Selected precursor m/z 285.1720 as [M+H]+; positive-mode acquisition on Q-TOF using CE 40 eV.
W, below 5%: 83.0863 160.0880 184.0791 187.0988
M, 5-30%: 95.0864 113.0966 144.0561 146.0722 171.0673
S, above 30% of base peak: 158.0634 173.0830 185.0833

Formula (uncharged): C16H20N4O. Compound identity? 2-{methyl[2-(oxan-4-yl)ethyl]amino}imidazo[1,2-a]pyridine-3-carbonitrile. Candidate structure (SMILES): CN(CCC1CCOCC1)c1nc2ccccn2c1C#N.
